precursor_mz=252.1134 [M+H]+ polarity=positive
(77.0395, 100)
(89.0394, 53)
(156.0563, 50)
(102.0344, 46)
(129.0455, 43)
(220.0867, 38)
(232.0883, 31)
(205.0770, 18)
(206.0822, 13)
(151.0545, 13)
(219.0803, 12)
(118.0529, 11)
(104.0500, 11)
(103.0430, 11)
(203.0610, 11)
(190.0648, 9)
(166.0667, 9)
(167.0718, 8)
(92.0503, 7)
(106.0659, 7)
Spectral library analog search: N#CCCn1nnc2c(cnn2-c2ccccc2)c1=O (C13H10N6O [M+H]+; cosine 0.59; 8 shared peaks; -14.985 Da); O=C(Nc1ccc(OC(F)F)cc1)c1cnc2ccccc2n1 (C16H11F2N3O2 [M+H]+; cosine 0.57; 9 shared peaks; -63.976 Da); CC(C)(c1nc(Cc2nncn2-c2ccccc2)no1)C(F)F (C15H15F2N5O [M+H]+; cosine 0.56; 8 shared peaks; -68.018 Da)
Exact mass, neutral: 251.1059
Provide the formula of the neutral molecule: C15H13N3O
Main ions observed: 220.0867 C14H10N3+, 129.0455 C8H5N2+, 102.0344 C7H4N+, 89.0394 C7H5+, 77.0395 C6H5+
Q: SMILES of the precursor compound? c12ccccc1c(Nc1cccc(CO)c1)ncn2
Instrument: Bruker timsTOF Pro 2
CE: 60 eV
CCS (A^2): 160.5
